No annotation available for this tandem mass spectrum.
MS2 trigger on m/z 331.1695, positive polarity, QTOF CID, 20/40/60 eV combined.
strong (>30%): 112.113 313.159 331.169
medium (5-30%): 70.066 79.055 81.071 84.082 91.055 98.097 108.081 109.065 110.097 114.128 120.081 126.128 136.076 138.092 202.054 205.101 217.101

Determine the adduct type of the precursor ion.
[M+H]+
Formula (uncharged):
C15H26N2O4S
Suggested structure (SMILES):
CCC1CCN(S(=O)(=O)N2CC(C(=O)O)C(C3CC3)C2)CC1
